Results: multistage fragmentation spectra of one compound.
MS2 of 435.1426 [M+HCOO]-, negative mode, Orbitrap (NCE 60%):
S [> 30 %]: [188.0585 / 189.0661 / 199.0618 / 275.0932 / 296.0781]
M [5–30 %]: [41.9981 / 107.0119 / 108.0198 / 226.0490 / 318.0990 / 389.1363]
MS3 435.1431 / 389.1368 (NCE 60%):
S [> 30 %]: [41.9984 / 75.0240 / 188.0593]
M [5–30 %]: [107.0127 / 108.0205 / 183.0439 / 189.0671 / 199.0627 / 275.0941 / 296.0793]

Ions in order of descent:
C21H19N6O5-, minus CH2O2 gives C20H17N6O3-
- Formula: C20H18N6O3
- Enter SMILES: CCn1c(=O)[nH]c2cc(C(=O)Nc3cnn(Cc4cccnc4)c3)ccc2c1=O
